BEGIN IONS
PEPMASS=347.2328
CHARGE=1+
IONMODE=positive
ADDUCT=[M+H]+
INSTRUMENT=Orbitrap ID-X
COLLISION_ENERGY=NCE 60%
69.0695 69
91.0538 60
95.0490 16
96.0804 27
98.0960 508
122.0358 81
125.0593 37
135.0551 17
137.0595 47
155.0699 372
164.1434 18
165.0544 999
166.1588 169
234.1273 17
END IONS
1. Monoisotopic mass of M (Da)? 346.2256
2. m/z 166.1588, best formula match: C11H20N+
3. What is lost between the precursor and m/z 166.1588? C9H11NO3
4. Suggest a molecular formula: C20H30N2O3
5. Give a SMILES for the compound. COc1cc(OC)cc(C(=O)NCC2CCN(C3CCCC3)CC2)c1
